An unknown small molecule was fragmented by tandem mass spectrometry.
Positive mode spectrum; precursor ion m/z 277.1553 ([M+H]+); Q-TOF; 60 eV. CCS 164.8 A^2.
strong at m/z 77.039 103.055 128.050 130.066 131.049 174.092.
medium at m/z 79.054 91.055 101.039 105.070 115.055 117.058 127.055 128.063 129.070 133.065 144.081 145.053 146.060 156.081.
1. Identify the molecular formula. C15H20N2O3
2. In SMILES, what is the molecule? CCOCC(=O)NCCN1CCc2ccccc2C1=O
3. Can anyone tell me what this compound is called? 2-ethoxy-N-[2-(1-oxo-1,2,3,4-tetrahydroisoquinolin-2-yl)ethyl]acetamide
